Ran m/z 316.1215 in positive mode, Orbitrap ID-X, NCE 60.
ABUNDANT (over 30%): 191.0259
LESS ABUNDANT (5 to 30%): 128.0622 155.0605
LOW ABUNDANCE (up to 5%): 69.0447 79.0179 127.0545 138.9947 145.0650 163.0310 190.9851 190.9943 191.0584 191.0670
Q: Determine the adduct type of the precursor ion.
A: [M+H]+
Q: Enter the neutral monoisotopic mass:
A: 315.1138
Q: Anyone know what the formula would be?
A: C17H18ClN3O
Q: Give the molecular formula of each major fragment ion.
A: 191.0259 C11H8ClO+, 163.0310 C10H8Cl+, 145.0650 C10H9O+, 128.0622 C10H8+
Q: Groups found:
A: secondary amine, benzene ring, furan, imidazole, aryl chloride
Q: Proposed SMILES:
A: Clc1cccc(-c2ccc(CNCCCn3ccnc3)o2)c1
